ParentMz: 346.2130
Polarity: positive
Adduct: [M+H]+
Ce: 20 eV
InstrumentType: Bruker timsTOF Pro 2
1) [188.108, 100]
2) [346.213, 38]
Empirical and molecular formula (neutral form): C19H27N3O3. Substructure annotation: amide, alcohol, aniline nitrogen, benzene ring, piperidine, pyrrolidine. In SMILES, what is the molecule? Cc1ccc(N2CCCC2)c(C(=O)N2CCCC(O)(CC(N)=O)C2)c1.
